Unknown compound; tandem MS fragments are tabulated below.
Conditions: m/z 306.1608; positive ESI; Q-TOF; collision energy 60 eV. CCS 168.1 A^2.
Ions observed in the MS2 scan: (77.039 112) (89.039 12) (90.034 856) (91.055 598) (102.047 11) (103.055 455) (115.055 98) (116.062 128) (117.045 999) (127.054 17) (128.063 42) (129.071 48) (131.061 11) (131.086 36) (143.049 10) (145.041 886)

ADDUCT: [M+H]+
FORMULA: C19H19N3O
NAME: N-methyl-N-[(1-phenylcyclopropyl)methyl]-1H-indazole-7-carboxamide
SMILES: c1ccc2cn[nH]c2c1C(=O)N(C)CC1(c2ccccc2)CC1
